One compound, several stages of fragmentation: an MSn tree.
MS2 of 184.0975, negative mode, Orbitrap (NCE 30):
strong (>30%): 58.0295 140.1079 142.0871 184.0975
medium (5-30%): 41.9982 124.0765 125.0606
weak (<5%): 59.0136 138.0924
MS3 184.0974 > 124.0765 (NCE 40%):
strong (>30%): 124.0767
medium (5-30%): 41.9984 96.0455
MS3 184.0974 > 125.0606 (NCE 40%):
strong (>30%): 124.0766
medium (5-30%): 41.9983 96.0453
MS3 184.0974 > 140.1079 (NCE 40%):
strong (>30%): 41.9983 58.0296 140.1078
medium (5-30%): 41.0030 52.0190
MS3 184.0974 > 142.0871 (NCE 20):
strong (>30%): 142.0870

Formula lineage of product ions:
C9H14NO3- -(C2H4O2)-> C7H10NO-
C9H14NO3- -(C2H5NO)-> C7H9O2-
C9H14NO3- -(CO2)-> C8H14NO-
C9H14NO3- -(C2H2O)-> C7H12NO2-
Adduct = [M-H]-
Formula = C9H15NO3
Smiles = CC(=O)NC1CCC(C(=O)O)CC1
